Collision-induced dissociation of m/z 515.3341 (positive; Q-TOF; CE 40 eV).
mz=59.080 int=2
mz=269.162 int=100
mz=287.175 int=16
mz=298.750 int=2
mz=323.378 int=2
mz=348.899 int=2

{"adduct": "[2M+Na]+", "neutral_mass": "246.1732", "formula": "C15H22N2O", "fragments": "269.162 C15H22N2NaO+"}
